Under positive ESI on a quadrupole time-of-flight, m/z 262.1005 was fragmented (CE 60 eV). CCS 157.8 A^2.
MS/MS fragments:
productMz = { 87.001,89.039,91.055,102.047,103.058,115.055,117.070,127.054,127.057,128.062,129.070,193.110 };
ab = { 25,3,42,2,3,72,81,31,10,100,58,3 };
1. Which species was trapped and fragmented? [M+H]+
2. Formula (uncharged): C13H15N3OS
3. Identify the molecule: (2-{[(1,3,4-thiadiazol-2-yl)methyl]amino}-2,3-dihydro-1H-inden-2-yl)methanol
4. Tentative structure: OCC1(NCc2nncs2)Cc2ccccc2C1
